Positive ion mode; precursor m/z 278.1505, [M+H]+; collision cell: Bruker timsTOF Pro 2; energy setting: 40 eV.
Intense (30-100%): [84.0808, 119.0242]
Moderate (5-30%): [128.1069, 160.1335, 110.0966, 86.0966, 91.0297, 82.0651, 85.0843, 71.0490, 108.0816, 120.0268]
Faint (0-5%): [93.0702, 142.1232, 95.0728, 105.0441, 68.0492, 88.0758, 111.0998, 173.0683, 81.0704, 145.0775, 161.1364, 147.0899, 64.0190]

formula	C14H19N3O3
smiles	COCC1CN(C(=O)c2cc(C#N)c[nH]2)CC(C)(C)O1
